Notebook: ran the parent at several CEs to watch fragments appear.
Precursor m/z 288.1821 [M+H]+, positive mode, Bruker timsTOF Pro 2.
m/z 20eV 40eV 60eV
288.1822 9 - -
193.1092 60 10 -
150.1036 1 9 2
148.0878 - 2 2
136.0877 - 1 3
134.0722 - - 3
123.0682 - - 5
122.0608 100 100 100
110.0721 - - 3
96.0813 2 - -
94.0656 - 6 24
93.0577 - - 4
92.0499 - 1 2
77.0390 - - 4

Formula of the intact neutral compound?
C15H21N5O
Name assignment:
1-(1,5-dimethyl-1H-pyrrole-2-carbonyl)-2-(5-methyl-1H-1,2,4-triazol-3-yl)piperidine
Structure, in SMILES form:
Cc1nc(C2CCCCN2C(=O)c2ccc(C)n2C)n[nH]1
